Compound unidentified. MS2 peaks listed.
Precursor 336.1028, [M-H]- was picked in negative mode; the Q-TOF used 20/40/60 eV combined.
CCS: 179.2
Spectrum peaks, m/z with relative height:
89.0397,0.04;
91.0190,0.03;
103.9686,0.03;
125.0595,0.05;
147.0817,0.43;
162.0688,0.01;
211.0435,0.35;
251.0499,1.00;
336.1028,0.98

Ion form [M-H]-; neutral M computed as 336.1028 + 1.0073 = 337.1101.
Taking C15H19N3O4S from the 67 candidates at 10 ppm (+1.3 ppm error, RDBE 8).
MS2 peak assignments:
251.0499 C11H11N2O3S-, loss of C4H7NO
211.0435 C10H11O3S-, loss of C5H7N3O
147.0817 C10H11O-, loss of C5H7N3O3S
91.0190 C6H3O-, loss of C9H15N3O3S
89.0397 C7H5-, loss of C8H13N3O4S
Parts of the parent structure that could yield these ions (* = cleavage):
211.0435 *S(=O)(=O)c1cccc2c1OC(C)(C)C2
147.0817 *c1cccc2c1OC(C)(C)C2
All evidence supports C15H19N3O4S with the connectivity CCCc1nnc(NS(=O)(=O)c2cccc3c2OC(C)(C)C3)o1.
